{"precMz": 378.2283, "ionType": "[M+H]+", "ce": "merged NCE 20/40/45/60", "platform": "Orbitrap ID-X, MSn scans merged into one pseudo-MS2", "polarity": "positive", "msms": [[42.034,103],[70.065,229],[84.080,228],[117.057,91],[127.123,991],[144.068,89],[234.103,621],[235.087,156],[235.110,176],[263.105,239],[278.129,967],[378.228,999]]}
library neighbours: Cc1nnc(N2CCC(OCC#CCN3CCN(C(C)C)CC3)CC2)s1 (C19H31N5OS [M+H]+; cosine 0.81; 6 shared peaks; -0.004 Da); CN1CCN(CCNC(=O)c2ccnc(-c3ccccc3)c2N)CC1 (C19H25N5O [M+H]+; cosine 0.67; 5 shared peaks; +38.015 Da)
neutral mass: 377.2216
formula: C22H27N5O
rdbe: 12
smiles: COc1ccc(-c2nc(NCCN3CCN(C)CC3)c3ccccc3n2)cc1
name: 2-(4-methoxyphenyl)-N-[2-(4-methylpiperazin-1-yl)ethyl]quinazolin-4-amine
